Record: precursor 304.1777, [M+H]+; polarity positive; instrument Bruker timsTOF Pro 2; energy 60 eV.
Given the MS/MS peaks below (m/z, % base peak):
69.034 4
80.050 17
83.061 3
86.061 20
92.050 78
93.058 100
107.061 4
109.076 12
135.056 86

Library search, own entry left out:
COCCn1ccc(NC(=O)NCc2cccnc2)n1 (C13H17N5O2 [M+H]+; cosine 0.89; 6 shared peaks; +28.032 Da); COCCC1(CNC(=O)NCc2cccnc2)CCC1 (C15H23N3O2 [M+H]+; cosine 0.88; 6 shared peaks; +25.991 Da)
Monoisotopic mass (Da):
303.1695
Which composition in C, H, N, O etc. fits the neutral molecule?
C15H21N5O2
Precursor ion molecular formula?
C15H22N5O2+
Assigned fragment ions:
135.056 C7H7N2O+; 93.058 C6H7N+; 92.050 C6H6N+; 86.061 C4H8NO+; 80.050 C5H6N+
Note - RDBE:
8
Key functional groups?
urea, pyridine
Elucidated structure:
CC(C)c1noc(CCCNC(=O)NCc2cccnc2)n1
